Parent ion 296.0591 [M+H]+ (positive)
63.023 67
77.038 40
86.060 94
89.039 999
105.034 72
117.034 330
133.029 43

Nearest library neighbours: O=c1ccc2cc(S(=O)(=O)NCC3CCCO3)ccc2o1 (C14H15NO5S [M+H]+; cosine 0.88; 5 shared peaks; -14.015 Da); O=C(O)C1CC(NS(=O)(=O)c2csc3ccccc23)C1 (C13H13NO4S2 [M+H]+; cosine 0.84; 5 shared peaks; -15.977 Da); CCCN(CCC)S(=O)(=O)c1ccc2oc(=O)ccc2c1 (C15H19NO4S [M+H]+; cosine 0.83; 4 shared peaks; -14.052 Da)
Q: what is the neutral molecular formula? C13H13NO5S
Product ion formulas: 117.034 C8H5O+; 86.060 C4H8NO+; 77.038 C6H5+
Are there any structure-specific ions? 77.038 = phenyl
From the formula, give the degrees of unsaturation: 8
Q: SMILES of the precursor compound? O=c1ccc2cc(S(=O)(=O)N3CCOCC3)ccc2o1
Give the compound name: 6-(morpholine-4-sulfonyl)-2H-chromen-2-one
Instrument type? Bruker timsTOF Pro 2
Which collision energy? 60 eV
Collision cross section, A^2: 162.9
